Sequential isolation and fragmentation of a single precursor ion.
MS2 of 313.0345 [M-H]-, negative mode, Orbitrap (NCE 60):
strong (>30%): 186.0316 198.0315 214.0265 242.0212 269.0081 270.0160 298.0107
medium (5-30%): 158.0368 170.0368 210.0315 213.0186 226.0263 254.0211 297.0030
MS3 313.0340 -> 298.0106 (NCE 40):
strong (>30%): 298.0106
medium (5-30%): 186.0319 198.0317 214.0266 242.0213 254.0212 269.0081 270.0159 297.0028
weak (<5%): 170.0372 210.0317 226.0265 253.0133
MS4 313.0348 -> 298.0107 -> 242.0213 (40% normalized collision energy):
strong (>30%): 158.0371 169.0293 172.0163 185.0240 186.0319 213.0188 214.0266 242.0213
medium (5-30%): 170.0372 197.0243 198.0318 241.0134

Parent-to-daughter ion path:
C16H9O7- -(CH3)-> C15H6O7- -(C2O2)-> C13H6O5-
- Predicted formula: C16H10O7
- Chemical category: Isoflavonoids / Coumestans
- From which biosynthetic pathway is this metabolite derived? Shikimates and Phenylpropanoids > Isoflavonoids > Coumestan
- Report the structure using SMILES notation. COc1cc(O)c2c(c1)oc(=O)c1c3cc(O)c(O)cc3oc21
- Compound: Wedelolactone
- Which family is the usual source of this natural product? Asteraceae
